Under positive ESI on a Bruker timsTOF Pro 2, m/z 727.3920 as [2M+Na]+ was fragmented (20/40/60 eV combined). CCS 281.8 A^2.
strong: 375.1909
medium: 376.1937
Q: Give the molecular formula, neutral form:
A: C19H24N6O
Q: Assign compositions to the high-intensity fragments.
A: 375.1909 C19H24N6NaO+
